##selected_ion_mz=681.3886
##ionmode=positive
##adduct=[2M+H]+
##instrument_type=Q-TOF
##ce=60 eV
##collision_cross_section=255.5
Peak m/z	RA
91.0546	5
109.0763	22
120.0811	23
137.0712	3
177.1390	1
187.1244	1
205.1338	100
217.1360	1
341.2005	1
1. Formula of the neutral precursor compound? C19H24N4O2
2. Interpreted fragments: 205.1338 C12H17N2O+; 120.0811 C8H10N+; 109.0763 C6H9N2+; 91.0546 C7H7+
3. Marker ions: 91.0546 = benzyl/tropylium
4. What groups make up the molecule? amide, lactam, benzene ring, pyrazole
5. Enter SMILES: Cc1n[nH]c(C)c1CC(=O)N(C)C1CCN(Cc2ccccc2)C1=O
6. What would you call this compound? N-(1-benzyl-2-oxopyrrolidin-3-yl)-2-(3,5-dimethyl-1H-pyrazol-4-yl)-N-methylacetamide
